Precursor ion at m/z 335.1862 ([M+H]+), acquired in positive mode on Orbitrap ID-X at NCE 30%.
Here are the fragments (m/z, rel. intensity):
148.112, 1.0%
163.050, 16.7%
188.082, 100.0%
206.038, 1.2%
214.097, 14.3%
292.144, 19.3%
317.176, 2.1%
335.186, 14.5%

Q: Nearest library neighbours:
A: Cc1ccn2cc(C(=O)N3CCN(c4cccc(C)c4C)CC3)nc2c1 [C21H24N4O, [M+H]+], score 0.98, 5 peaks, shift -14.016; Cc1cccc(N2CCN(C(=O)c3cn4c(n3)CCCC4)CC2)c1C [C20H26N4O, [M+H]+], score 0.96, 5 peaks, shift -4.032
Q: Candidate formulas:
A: C20H30S2 (+0.1 ppm), C20H22N4O (-1.3 ppm), C15H22F4N4 (+2.6 ppm), C17H31FOS2 (-3.3 ppm), C17H28F2O2S (+3.3 ppm); 15 CHNOPSFCl formulas within 5 ppm
Q: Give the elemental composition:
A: C20H22N4O
Q: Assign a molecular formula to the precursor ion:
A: C20H23N4O+
Q: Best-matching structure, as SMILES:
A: Cc1ccc(C)c(N2CCN(C(=O)c3cn4ccccc4n3)CC2)c1
Q: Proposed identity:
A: 1-(2,5-DIMETHYLPHENYL)-4-{IMIDAZO[1,2-A]PYRIDINE-2-CARBONYL}PIPERAZINE
